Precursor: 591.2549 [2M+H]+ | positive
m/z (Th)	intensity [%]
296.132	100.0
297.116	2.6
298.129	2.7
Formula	C15H21NO3S
Fragments	296.132 C15H22NO3S+
Instrument	Bruker timsTOF Pro 2
Collision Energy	20 eV
Ccs	226.6
